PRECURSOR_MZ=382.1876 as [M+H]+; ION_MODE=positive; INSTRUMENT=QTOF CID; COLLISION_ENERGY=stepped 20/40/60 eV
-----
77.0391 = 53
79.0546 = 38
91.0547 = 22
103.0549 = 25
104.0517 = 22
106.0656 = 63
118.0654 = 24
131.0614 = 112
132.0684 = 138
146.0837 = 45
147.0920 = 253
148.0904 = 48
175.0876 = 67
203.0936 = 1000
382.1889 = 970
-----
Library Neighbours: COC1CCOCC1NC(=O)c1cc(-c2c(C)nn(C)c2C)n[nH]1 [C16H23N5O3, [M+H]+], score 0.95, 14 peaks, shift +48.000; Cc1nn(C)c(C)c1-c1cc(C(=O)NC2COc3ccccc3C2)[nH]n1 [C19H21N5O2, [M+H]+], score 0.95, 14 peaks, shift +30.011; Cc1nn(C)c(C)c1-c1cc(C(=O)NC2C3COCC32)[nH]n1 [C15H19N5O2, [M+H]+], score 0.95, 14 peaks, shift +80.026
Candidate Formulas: C13H28F4N3O3P (-0.3 ppm), C20H23N5O3 (+0.6 ppm), C10H24ClF4N9 (+6.3 ppm), C14H28ClN5O5 (+6.4 ppm), C15H29ClFN5OS (+9.9 ppm); 60 CHNOPSFCl formulas within 10 ppm
Formula: C20H23N5O3
Precursor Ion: C20H24N5O3+
Fragments: 203.0936 C10H11N4O+, 148.0904 C10H12O+, 79.0546 C6H7+, 77.0391 C6H5+
Smiles: COc1ccc2c(c1)OCC(NC(=O)c1cc(-c3c(C)nn(C)c3C)n[nH]1)C2
